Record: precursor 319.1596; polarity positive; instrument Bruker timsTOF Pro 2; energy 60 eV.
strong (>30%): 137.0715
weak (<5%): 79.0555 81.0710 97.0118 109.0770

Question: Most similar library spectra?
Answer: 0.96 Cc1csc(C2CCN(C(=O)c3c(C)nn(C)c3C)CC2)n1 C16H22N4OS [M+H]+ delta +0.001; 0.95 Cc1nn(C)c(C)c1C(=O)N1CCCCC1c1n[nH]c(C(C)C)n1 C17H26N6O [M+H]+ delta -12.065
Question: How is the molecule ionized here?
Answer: [M+H]+
Question: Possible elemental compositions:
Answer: C16H22N4OS (+2.8 ppm), C21H19FN2 (-2.8 ppm), C10H24F2N4O3S (-4.4 ppm); 33 CHNOPSFCl formulas within 10 ppm
Question: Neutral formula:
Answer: C16H22N4OS
Question: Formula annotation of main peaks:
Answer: 137.0715 C7H9N2O+, 97.0118 C5H5S+
Question: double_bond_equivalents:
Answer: 8
Question: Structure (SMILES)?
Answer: Cc1nn(C)c(C)c1C(=O)N1CCN(Cc2ccsc2)CC1
Question: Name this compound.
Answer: 1-[(thiophen-3-yl)methyl]-4-(1,3,5-trimethyl-1H-pyrazole-4-carbonyl)piperazine
